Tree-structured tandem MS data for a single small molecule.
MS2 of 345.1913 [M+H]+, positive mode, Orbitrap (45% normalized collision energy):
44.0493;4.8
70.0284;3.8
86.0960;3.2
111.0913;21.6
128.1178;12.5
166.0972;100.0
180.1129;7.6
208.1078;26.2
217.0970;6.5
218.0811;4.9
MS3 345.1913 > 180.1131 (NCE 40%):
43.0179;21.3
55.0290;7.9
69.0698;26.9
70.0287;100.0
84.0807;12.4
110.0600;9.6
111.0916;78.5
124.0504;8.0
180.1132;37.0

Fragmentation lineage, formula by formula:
C18H25N4O3+ -(C9H11NO2)-> C9H14N3O+
From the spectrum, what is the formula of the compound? C18H24N4O3
Report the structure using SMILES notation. CCOc1ccc(NC(=O)C2CC(=O)NC(N3CCCCC3)=N2)cc1
Chemical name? N-(4-ethoxyphenyl)-6-oxo-2-(1-piperidinyl)-3,4,5,6-tetrahydro-4-pyrimidinecarboxamide
